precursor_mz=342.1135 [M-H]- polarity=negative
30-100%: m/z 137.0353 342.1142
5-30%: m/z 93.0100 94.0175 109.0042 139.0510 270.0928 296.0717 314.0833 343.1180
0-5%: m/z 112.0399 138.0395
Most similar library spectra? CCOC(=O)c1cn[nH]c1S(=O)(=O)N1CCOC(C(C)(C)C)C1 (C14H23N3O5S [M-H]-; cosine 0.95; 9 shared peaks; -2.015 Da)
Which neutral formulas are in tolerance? C14H18F5NO3 (+0.3 ppm), C14H21N3O5S (+1.7 ppm), C17H18ClN5O (+2.3 ppm), C17H17F4NO2 (+3.6 ppm); 66 CHNOPSFCl formulas within 10 ppm
Give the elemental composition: C14H21N3O5S
Detected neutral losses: C2H4 (ethylene) to 314.0833, C2H6O (ethanol) to 296.0717
Anyone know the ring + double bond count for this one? 6
Deduced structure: CCOC(=O)c1cn[nH]c1S(=O)(=O)N1CCC2CCC(O)C1C2
Instrument: Bruker timsTOF Pro 2
Which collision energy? 40 eV
Collision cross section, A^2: 176.6
